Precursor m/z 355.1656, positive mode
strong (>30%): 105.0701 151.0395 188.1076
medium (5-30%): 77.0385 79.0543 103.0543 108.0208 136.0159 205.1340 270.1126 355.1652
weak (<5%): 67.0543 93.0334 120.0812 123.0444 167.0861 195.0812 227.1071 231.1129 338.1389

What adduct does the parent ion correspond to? [M+H]+. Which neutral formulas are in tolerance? C20H22N2O4 (+1.0 ppm), C21H23FN2S (+4.9 ppm), C17H26N2O4S (-8.5 ppm), C16H18N8O2 (+8.6 ppm); 67 CHNOPSFCl formulas within 10 ppm. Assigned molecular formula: C20H22N2O4. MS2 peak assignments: 205.1340 C12H17N2O+; 188.1076 C12H14NO+; 151.0395 C8H7O3+; 105.0701 C8H9+; 77.0385 C6H5+. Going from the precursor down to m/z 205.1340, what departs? C8H6O3. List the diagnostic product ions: 77.0385 = phenyl. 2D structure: N(Cc1cccc(CN2CCCC2=O)c1)C(=O)c1cccc(OC)c1O. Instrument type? Bruker timsTOF Pro 2. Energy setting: stepped 20/40/60 eV. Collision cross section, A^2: 179.2.
